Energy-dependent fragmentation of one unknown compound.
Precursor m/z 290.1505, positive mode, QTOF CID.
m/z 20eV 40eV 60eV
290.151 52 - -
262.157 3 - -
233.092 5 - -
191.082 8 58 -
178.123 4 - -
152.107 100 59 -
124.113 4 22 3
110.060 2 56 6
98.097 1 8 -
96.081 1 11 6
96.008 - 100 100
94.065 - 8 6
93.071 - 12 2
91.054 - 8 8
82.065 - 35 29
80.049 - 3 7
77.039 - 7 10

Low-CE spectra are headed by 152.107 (C9H14NO+); high-CE spectra are headed by 96.008 (C4H2NO2+).
{"adduct": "[M+H]+", "fragments": "191.082 C10H11N2O2+; 152.107 C9H14NO+; 124.113 C8H14N+; 110.060 C6H8NO+; 96.081 C6H10N+; 96.008 C4H2NO2+; 93.071 C7H9+; 82.065 C5H8N+", "formula": "C15H19N3O3", "smiles": "O=C(c1ccon1)N1CCC2C(CCC(=O)N2C2CC2)C1"}
